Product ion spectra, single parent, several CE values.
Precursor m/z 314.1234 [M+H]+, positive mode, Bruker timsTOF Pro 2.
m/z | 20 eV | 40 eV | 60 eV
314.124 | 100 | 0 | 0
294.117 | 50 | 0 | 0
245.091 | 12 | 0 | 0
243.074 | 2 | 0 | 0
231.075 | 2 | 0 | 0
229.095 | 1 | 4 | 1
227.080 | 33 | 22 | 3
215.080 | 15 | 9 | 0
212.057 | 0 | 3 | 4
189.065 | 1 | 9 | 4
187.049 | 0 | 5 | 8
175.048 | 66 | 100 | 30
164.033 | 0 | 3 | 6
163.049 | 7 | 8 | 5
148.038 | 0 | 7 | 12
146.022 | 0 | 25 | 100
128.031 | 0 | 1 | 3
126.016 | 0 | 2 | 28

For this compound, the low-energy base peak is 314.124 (C13H15F3N5O+) and the high-energy base peak is 146.022 (C6H3F3N+).
{"fragments": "294.117 C13H14F2N5O+, 245.091 C11H12F3N2O+, 227.080 C11H10F3N2+, 215.080 C10H10F3N2+, 175.048 C7H6F3N2+, 148.038 C6H5F3N+, 146.022 C6H3F3N+", "formula": "C13H14F3N5O", "smiles": "OC1(Cn2ccnn2)CCN(c2ccc(C(F)(F)F)cn2)C1"}
